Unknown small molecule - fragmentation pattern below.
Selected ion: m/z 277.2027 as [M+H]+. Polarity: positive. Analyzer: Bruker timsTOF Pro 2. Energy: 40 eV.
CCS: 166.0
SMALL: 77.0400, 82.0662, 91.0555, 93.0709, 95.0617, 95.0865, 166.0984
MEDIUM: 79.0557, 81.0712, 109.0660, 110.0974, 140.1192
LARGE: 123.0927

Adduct [M+H]+ -> M = 277.2027 - 1.0073 = 276.1954 Da
formula_candidates=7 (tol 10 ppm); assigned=C15H24N4O; error=+1.5 ppm; rdbe=6
Major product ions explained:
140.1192 C7H14N3+, loss of C8H11NO
123.0927 C7H11N2+, loss of C8H14N2O
110.0974 C7H12N+, loss of C8H13N3O
109.0660 C7H9O+, loss of C8H16N4
79.0557 C6H7+, loss of C9H18N4O
Proposed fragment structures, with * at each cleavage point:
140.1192 *NCCc1cc(C)n(C)n1
123.0927 *CCc1cc(C)n(C)n1
110.0974 *C1NCC12CCCC2
79.0557 *CC1(*)CCCC1
Best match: Cc1cc(CCNC(=O)C2NCC23CCCC3)nn1C [C15H24N4O]
